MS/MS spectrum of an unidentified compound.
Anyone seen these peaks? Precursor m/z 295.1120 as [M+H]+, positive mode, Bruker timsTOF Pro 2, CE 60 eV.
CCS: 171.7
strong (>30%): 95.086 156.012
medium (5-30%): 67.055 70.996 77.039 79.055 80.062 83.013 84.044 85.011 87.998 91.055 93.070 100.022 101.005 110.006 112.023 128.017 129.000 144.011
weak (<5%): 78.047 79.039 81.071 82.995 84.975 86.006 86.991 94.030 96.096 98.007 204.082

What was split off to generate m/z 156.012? C8H13NO
From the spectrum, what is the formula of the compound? C14H18N2O3S
Q: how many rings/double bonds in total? 7
Contained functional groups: carboxylic acid, amide, thiazole
Report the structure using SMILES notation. Cc1nc(CNC(=O)CC2=CCCCC2)sc1C(=O)O
